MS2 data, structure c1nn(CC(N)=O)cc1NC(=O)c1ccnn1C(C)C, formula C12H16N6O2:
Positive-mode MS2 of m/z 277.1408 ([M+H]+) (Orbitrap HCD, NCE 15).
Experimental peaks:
235.0940	999
277.1412	232
141.0771	125
190.0725	98
218.0677	20
